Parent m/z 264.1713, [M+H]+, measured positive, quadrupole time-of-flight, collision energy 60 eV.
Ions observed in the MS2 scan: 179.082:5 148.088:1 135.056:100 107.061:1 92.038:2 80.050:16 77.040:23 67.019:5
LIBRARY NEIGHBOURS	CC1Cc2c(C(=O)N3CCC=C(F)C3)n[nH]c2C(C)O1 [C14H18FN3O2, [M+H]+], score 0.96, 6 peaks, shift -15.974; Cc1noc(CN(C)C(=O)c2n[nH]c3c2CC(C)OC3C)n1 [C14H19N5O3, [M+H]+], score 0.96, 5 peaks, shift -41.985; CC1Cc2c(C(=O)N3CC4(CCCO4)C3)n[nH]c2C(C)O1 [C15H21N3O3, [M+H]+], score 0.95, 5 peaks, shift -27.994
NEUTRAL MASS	263.1634
CANDIDATE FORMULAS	C7H21N9S (-0.1 ppm), C11H22FN3O3 (-1.9 ppm), C14H21N3O2 (+2.5 ppm), C12H26NO3P (-3.8 ppm), C7H18FN9O (+8.3 ppm); 7 CHNOPSFCl formulas within 10 ppm
FORMULA	C14H21N3O2
SMILES	CC1Cc2c(C(=O)N(C)CC3CC3)n[nH]c2C(C)O1
